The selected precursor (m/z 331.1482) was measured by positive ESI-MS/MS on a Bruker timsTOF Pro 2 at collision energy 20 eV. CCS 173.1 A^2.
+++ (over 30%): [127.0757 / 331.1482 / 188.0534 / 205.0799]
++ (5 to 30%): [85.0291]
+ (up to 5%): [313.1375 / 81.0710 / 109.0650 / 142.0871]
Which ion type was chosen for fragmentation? [M+H]+. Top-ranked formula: C18H22N2O2S. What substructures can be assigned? amide; benzene ring; thiazole. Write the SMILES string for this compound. c1ccc(CNC(=O)CCC2CCCO2)cc1-c1csc(C)n1. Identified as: N-{[3-(2-methyl-1,3-thiazol-4-yl)phenyl]methyl}-3-(oxolan-2-yl)propanamide.
